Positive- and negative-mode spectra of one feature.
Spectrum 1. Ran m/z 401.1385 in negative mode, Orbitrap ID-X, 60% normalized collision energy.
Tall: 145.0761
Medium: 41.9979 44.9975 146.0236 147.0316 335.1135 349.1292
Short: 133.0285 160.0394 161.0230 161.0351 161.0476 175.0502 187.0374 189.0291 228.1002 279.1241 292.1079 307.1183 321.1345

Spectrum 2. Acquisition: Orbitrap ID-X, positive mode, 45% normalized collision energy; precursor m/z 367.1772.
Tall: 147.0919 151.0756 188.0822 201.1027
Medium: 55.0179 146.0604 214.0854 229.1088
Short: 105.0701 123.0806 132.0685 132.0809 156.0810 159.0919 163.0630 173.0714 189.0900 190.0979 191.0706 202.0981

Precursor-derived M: 366.1691 from 401.1385 as [M+Cl]-, 366.1699 from 367.1772 as [M+H]+.
Give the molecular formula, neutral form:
C20H22N4O3
Major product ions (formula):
from the [M+Cl]- precursor, 349.1292 C19H17N4O3-, 335.1135 C18H15N4O3-, 321.1345 C18H17N4O2-, 41.9979 CNO-
Structure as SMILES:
C(c1ccc(OC)c(OC)c1)c1n[nH]c(Nc2cc(C)cc(C)c2)nc1=O
